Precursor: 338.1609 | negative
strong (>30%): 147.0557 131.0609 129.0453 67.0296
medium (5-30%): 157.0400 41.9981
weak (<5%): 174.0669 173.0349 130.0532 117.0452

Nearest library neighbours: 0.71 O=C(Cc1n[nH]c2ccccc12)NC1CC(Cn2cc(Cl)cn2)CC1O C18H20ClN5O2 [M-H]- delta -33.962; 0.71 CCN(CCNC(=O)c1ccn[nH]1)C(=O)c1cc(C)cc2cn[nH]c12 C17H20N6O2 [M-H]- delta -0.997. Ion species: [M-H]-. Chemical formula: C18H21N5O2. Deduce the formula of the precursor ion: C18H20N5O2-. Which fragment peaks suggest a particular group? 41.9981 = cyanate. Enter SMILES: O=C(Cc1c[nH]c2cccnc12)NC1CC(Cn2cccn2)CC1O. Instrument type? Orbitrap ID-X. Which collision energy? NCE 60%.
